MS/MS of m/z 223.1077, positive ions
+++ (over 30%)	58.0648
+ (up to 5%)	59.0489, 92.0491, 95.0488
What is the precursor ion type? [M+H]+
Which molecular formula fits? C11H14N2O3
Annotate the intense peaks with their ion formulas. 59.0489 C3H7O+, 58.0648 C3H8N+
What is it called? 2-methyl-2-[(phenylcarbamoyl)amino]propanoic acid
Inferred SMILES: C(C)(C)(NC(=O)Nc1ccccc1)C(=O)O
Instrument: Orbitrap ID-X
Energy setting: NCE 60
